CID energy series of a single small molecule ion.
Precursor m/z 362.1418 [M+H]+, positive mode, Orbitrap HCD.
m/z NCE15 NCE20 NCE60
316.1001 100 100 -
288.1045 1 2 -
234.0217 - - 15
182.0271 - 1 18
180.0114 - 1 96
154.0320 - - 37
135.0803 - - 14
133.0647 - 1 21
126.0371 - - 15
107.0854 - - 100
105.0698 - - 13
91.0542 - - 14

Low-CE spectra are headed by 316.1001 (C17H18NO3S+); high-CE spectra are headed by 107.0854 (C8H11+).
Formula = C19H23NO4S
Smiles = Cc1sc(N2C(=O)C3CC(C)=C(C)CC3C2=O)c(C(=O)OCC)c1C
